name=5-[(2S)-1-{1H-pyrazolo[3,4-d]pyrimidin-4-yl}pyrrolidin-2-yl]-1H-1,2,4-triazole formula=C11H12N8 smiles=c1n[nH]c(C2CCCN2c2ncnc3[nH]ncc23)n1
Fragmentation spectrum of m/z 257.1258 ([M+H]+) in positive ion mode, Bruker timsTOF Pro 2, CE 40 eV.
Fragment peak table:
78.035 17
95.061 21 C5H7N2+
107.048 9 C5H5N3+
119.037 18 C5H3N4+
122.072 100 C6H8N3+
135.064 7
136.063 26 C5H6N5+
148.063 90 C6H6N5+
160.063 7 C7H6N5+
161.072 10 C7H7N5+
162.079 8 C7H8N5+
174.079 14 C8H8N5+
188.094 79 C9H10N5+
229.120 7
257.127 43 C11H13N8+
CCS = 154.9
